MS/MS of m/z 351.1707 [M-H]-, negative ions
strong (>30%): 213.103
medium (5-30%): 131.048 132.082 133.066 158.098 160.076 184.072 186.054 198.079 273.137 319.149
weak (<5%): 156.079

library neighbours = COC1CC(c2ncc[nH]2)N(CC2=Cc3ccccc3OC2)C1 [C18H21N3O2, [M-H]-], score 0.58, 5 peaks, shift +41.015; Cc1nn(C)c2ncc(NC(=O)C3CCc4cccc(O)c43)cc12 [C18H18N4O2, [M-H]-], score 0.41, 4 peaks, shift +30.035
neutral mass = 352.1787
formula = C21H24N2O3
precursor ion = C21H23N2O3-
smiles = COCC1(NC(=O)c2ccc(C3CC3)nc2C)COc2ccccc2C1
instrument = Bruker timsTOF Pro 2
collision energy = 40 eV
ccs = 191.7
